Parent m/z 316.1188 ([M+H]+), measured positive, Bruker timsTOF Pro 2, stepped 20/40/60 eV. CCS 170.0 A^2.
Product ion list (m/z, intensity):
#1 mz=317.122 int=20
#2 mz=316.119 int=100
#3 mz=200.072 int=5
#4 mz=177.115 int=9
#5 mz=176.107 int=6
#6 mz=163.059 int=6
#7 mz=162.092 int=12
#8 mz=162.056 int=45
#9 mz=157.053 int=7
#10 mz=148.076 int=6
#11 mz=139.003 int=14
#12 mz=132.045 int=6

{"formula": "C17H17NO5", "groups": "carboxylic acid; amide; methoxy; benzene ring; furan", "smiles": "COc1ccc2c(c1)CCCCN2C(=O)c1cc(C(=O)O)co1"}
